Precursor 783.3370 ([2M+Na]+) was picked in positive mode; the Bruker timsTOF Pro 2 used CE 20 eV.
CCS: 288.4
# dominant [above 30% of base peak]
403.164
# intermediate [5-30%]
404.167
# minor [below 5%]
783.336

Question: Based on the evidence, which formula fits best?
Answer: C22H24N2O4
